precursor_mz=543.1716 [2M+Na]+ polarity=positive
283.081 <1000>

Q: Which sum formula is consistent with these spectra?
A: C12H12N4O3
Q: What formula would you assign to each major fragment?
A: 283.081 C12H12N4NaO3+
Q: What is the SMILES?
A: O=C(O)CCNC(=O)c1cc(-n2cccn2)ccn1
Q: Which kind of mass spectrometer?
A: Bruker timsTOF Pro 2
Q: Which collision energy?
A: stepped 20/40/60 eV
Q: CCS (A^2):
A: 220.2
